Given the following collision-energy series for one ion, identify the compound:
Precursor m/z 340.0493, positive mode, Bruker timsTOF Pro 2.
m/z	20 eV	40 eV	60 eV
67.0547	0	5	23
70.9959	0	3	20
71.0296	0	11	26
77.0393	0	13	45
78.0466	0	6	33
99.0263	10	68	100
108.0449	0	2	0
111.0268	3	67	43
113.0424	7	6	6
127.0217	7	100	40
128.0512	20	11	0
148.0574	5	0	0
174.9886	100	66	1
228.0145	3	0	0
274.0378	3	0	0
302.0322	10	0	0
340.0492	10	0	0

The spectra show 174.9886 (C6H7O2S2+) as the strongest signal at low energy, with 99.0263 (C5H7S+) taking its place at high energy.
- PRECURSOR_TYPE: [M+H]+
- Fragment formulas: 174.9886 C6H7O2S2+; 128.0512 C6H7FNO+; 111.0268 C6H7S+; 99.0263 C5H7S+; 77.0393 C3H6FO+; 71.0296 C4H4F+
- Proposed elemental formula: C12H15F2NO4S2
- Which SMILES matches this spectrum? Cc1cc(C)c(S(=O)(=O)N2CCC(F)(F)C(C(=O)O)C2)s1
